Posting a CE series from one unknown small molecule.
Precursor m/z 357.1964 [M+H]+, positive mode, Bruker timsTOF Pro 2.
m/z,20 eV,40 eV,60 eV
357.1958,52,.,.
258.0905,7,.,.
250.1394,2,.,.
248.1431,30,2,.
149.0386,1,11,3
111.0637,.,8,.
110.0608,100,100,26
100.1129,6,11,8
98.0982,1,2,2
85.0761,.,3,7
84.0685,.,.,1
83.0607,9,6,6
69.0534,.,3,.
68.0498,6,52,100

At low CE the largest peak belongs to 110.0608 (C6H8NO+); by high CE, 68.0498 (C4H6N+) is largest.
FRAGMENTS: 248.1431 C10H22N3O2S+, 110.0608 C6H8NO+, 100.1129 C6H14N+, 68.0498 C4H6N+
FORMULA: C16H28N4O3S
SMILES: Cc1noc(C)c1CN1CCN(S(=O)(=O)N2CCCC(C)C2)CC1
NAME: 1-[(3,5-dimethyl-1,2-oxazol-4-yl)methyl]-4-[(3-methylpiperidin-1-yl)sulfonyl]piperazine
